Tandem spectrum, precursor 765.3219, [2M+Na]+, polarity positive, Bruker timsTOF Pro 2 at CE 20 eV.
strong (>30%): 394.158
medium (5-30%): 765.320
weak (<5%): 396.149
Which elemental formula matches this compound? C20H25N3O2S.
